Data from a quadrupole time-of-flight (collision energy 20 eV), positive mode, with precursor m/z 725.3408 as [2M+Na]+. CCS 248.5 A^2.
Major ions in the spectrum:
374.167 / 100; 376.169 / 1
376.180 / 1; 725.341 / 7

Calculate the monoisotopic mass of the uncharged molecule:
351.1770
Neutral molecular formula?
C15H24F3N3O3
